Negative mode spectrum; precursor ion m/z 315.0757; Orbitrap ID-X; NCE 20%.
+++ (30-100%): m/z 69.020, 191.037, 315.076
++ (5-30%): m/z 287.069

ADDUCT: [M-H]-
NEUTRAL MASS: 316.0839
PRECURSOR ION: C14H12ClN6O-
FRAGMENTS: 69.020 CHN4-
FORMULA: C14H13ClN6O
RDBE: 11
GROUPS: amide; benzene ring; aryl chloride
SMILES: O=C(CCn1cnnn1)Nc1cc(-n2cccc2)ccc1Cl
